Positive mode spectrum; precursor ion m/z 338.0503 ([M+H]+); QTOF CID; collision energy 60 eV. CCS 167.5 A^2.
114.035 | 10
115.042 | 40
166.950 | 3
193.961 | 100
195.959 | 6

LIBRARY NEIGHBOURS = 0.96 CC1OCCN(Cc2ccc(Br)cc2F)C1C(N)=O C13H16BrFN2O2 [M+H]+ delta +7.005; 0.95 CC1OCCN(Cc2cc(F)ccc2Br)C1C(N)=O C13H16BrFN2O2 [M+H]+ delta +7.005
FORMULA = C14H16BrN3O2
FRAGMENTS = 193.961 C8H5BrN+; 115.042 C8H5N+; 114.035 C8H4N+
SMILES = C1(C(N)=O)CC(OC)CN1Cc1cc(C#N)ccc1Br
NAME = (2S,4S)-1-[(2-bromo-5-cyanophenyl)methyl]-4-methoxypyrrolidine-2-carboxamide
